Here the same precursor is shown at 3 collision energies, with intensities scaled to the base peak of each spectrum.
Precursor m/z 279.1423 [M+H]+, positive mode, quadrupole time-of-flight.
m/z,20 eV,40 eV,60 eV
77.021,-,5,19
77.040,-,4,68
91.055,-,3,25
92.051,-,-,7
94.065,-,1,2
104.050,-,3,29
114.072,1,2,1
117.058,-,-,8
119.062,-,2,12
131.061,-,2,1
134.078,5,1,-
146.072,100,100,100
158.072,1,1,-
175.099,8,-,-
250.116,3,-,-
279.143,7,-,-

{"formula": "C14H16F2N4", "smiles": "C1(F)(F)CC1C(C)NCc1nncn1-c1ccccc1", "name": "[1-(2,2-difluorocyclopropyl)ethyl][(4-phenyl-4H-1,2,4-triazol-3-yl)methyl]amine"}
